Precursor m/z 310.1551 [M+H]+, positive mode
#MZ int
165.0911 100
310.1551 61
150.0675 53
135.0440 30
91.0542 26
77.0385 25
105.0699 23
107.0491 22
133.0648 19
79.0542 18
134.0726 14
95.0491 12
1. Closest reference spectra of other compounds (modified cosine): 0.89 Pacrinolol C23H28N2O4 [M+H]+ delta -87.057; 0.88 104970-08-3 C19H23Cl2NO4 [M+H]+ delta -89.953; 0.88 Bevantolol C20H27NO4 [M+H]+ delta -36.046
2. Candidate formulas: C18H19N3O2 (+0.3 ppm), C13H22F3N3S (-2.7 ppm), C13H19F4N3O (+4.5 ppm); 13 CHNOPSFCl formulas within 5 ppm
3. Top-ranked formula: C18H19N3O2
4. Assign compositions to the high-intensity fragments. 165.0911 C10H13O2+, 150.0675 C9H10O2+, 135.0440 C8H7O2+, 91.0542 C7H7+, 77.0385 C6H5+
5. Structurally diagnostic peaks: 107.0491 = hydroxybenzyl; 91.0542 = benzyl/tropylium; 77.0385 = phenyl
6. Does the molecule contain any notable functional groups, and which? methoxy; benzene ring
7. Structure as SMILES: c1nc2ccccc2nc1NCCc1ccc(OC)c(OC)c1
8. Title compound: N-[2-(3,4-dimethoxyphenyl)ethyl]quinoxalin-2-amine
9. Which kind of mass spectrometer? Orbitrap ID-X, MSn scans merged into one pseudo-MS2
10. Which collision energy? merged NCE 20/30/40/45/60
